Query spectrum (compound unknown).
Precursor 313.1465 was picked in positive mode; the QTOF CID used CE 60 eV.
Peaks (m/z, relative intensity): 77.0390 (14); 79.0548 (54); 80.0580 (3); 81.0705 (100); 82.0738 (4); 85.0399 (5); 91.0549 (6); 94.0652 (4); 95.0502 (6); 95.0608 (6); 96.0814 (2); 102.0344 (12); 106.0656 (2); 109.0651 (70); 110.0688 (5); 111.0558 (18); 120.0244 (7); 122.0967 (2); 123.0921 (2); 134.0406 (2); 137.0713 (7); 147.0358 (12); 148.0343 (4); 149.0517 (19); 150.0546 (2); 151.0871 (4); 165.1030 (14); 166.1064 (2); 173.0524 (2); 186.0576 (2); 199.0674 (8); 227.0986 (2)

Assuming [M+H]+, subtracting the adduct gives 313.1465 - 1.0073 = 312.1392 Da for the neutral.
Formula: C17H17FN4O, +1.9 ppm, RDBE 11 (one of 36 candidates at 10 ppm).
Here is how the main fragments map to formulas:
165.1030 C9H13N2O+, loss of C8H5FN2
149.0517 C8H6FN2+, loss of C9H12N2O
111.0558 C5H7N2O+, loss of C12H11FN2
81.0705 C6H9+, loss of C11H9FN4O
77.0390 C6H5+, loss of C11H13FN4O; phenyl
In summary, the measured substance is Cc1nnc(C23CCCC2CN(c2ccc(C#N)cc2F)C3)o1, of composition C17H17FN4O.
